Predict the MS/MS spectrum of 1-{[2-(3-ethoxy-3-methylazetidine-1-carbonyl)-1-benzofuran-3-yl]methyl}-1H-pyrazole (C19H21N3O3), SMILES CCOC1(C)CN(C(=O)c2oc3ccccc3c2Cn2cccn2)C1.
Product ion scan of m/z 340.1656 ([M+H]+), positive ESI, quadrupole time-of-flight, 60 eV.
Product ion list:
mz=77.0398 | RelativeIntensity=13 | ann=C6H5+; mz=102.0474 | RelativeIntensity=4 | ann=C8H6+; mz=103.0551 | RelativeIntensity=54 | ann=C8H7+; mz=115.0552 | RelativeIntensity=9 | ann=C9H7+; mz=130.0659 | RelativeIntensity=5 | ann=C9H8N+; mz=131.0499 | RelativeIntensity=50 | ann=C9H7O+; mz=141.0709 | RelativeIntensity=3; mz=145.0656 | RelativeIntensity=4; mz=159.0447 | RelativeIntensity=100 | ann=C10H7O2+; mz=170.0609 | RelativeIntensity=3 | ann=C11H8NO+; mz=186.0556 | RelativeIntensity=7 | ann=C11H8NO2+; mz=197.0715 | RelativeIntensity=3 | ann=C12H9N2O+
CCS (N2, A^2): 183.5
